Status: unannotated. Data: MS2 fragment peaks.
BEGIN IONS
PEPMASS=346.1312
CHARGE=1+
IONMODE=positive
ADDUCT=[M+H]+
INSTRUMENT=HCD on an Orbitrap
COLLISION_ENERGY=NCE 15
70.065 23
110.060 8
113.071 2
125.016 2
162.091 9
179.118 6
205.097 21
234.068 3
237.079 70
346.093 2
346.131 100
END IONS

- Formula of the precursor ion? C18H21ClN3O2+
- Give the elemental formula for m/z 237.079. C12H14ClN2O+
- Characteristic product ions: 70.065 = pyrrolinium (proline/pyrrolidine immonium)
- Best-fit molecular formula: C18H20ClN3O2
- Which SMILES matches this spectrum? Cc1ccc(OC2CCN(C(=O)NCc3ccc(Cl)cc3)C2)nc1
